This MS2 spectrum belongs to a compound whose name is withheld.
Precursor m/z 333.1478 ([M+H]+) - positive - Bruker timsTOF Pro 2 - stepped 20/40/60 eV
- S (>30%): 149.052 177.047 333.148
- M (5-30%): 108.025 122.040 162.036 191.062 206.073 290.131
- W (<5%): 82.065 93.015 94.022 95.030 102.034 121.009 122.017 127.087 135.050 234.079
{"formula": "C15H17FN6O2", "groups": "amide, lactam, benzene ring, piperazine, aryl fluoride", "name": "4-[2-fluoro-4-(5-methyl-1H-1,2,3,4-tetrazol-1-yl)benzoyl]-5,5-dimethylpiperazin-2-one", "smiles": "Cc1nnnn1-c1ccc(C(=O)N2CC(=O)NCC2(C)C)c(F)c1"}
